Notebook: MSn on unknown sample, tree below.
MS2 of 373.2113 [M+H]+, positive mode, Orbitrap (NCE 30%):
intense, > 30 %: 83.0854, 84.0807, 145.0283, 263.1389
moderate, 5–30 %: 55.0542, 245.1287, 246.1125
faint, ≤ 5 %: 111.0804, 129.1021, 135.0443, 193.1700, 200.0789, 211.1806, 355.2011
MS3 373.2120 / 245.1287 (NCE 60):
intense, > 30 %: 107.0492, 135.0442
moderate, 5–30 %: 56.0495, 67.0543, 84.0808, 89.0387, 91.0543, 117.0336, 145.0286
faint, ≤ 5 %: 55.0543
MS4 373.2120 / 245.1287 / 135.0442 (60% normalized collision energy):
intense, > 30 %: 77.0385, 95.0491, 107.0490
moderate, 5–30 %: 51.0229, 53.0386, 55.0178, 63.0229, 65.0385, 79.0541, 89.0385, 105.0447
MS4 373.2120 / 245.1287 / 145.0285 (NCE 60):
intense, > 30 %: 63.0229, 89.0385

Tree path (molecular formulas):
C21H29N2O4+, minus C7H12O2 gives C14H17N2O2+, minus C6H10N2 gives C8H7O2+
C21H29N2O4+, minus C7H12O2 gives C14H17N2O2+, minus C5H12N2 gives C9H5O2+
Which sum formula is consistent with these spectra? C21H28N2O4
Structure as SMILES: O=C(O)c1ccc(CC(=O)N2CCC(NC(=O)C3CCCCC3)CC2)cc1
